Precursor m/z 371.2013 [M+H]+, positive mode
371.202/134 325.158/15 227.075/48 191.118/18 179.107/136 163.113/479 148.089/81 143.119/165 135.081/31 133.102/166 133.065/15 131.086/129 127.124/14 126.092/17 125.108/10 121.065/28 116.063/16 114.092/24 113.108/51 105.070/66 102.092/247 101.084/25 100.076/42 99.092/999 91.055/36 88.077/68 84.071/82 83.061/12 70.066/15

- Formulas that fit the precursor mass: C19H26N6S (+0.2 ppm), C21H29F3S (-0.5 ppm), C18H30N2O4S (+3.8 ppm), C16H32FO6P (+5.3 ppm), C17H29F3O5 (-7.3 ppm); 61 CHNOPSFCl formulas within 10 ppm
- What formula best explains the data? C18H30N2O4S
- Which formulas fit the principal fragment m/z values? 163.113 C11H15O+; 102.092 C5H12NO+; 99.092 C5H11N2+
- Elucidated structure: COc1cc(C)c(S(=O)(=O)N2CCN(CCCO)CC2)cc1C(C)C
- Instrument: Bruker timsTOF Pro 2
- Which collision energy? 40 eV
- Collision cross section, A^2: 192.9
